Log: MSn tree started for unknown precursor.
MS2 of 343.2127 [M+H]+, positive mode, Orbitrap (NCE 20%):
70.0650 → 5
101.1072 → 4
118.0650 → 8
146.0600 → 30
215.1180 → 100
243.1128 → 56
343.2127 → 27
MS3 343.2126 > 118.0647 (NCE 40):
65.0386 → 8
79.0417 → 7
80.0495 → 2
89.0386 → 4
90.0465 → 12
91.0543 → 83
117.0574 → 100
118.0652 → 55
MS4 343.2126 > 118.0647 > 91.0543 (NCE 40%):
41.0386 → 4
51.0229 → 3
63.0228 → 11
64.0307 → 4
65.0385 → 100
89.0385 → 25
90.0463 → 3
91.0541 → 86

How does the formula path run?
C19H27N4O2+ -(C11H19N3O2)-> C8H8N+ -(CHN)-> C7H7+
formula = C19H26N4O2
smiles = CN1CCN(C(=O)C2CCCN2C(=O)C2CC2c2ccncc2)CC1
